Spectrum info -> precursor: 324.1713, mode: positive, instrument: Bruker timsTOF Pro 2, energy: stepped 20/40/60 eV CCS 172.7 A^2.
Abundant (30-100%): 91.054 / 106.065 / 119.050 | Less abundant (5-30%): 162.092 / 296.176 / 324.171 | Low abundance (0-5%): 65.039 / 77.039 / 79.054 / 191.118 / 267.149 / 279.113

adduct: [M+H]+
formula: C19H21N3O2
smiles: CN(C)C(=O)c1cccc(CN2CC(=O)Nc3ccccc3C2)c1
